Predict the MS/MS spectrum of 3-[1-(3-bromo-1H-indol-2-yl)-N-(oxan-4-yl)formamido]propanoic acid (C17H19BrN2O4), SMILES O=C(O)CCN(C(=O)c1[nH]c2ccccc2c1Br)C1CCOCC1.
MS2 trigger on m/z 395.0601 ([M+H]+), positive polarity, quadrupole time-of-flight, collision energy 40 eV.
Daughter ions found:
221.9553	999
174.1127	586
102.0552	207
114.0917	184
193.9604	172
85.0647	79
207.9764	68
84.0443	61
90.0544	49
67.0546	36
70.0652	25
166.9486	22
